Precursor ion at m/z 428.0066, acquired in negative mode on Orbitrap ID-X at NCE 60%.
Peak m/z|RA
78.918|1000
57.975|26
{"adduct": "[M-H]-", "formula": "C19H16BrN3O2S", "fragments": "78.918 Br-", "smiles": "Cc1ccc(-n2nc3c(c2NC(=O)c2ccccc2Br)C[S+]([O-])C3)cc1"}
